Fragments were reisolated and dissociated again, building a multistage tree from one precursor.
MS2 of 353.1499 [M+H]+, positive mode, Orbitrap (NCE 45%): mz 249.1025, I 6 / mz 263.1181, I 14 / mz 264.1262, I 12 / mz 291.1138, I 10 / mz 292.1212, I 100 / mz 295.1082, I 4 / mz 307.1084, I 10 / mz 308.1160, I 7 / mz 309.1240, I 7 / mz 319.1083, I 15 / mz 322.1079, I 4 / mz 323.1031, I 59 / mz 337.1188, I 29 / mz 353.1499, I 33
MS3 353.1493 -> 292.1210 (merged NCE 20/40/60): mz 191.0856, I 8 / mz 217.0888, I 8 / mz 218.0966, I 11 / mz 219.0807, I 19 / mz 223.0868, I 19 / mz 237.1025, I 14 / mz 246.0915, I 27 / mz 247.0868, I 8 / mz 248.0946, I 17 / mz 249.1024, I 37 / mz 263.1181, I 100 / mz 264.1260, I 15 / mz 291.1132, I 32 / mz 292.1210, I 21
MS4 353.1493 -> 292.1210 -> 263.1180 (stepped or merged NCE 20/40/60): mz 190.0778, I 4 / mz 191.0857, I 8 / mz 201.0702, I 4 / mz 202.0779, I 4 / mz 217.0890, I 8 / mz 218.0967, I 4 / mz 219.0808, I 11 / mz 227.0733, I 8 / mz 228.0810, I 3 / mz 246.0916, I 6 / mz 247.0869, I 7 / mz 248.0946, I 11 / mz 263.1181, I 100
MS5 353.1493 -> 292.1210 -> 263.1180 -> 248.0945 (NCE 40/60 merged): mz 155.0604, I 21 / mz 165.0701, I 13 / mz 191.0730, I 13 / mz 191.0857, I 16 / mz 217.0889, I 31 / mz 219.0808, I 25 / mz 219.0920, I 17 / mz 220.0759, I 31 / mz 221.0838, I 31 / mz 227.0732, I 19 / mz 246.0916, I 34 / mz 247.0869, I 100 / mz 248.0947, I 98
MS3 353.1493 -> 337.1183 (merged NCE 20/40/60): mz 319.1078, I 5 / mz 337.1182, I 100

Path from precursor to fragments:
C20H21N2O4+ -(C2H5O2)-> C18H16N2O2+ -(CHO)-> C17H15N2O+ -(CH3)-> C16H12N2O+
C20H21N2O4+ -(CH4)-> C19H17N2O4+
Formula: C20H20N2O4
Smiles: COc1cc(-c2cc(-c3cccc(O)c3)cnc2N)cc(OC)c1OC
